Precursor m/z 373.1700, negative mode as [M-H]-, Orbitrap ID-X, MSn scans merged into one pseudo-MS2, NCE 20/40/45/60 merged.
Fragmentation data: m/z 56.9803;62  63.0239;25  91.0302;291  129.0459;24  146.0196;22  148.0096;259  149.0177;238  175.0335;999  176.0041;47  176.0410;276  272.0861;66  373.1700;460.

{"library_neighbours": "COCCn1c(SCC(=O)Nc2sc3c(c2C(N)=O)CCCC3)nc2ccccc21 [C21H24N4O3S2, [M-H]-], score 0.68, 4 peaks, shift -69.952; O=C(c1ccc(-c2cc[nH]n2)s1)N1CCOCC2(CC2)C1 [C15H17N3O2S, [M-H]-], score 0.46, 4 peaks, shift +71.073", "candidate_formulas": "C19H26N4O2S (-1.0 ppm), C16H32F2O3S2 (+3.2 ppm), C20H27N2O3P (+3.6 ppm); 40 CHNOPSFCl formulas within 5 ppm", "formula": "C19H26N4O2S", "smiles": "CC(NC(=O)c1ccc(-c2ccn[nH]2)s1)C1(N2CCOCC2)CCCC1"}
